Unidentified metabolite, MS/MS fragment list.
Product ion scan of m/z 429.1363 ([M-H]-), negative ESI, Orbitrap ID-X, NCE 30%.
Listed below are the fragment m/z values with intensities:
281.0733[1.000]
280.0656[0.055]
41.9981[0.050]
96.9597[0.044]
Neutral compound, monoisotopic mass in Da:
430.1441
Which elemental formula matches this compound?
C24H19FN4O3
Double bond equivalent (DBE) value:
17
Identify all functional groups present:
amide; urea; benzene ring; aryl fluoride
Molecular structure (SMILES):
NC(=O)Nc1ccc(CNC(=O)c2ccccc2-c2ncc(-c3ccc(F)cc3)o2)cc1
